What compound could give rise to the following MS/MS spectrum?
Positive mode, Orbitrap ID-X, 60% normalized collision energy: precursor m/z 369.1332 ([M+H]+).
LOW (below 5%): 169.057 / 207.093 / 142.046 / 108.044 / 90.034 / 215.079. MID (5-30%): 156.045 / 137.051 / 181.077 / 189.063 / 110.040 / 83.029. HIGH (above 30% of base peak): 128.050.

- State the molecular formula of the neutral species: C17H16F4N4O
- Structure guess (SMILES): c1(C(=O)N2CCN(c3ccc(C(F)(F)F)cn3)CC2)ncc(C)cc1F
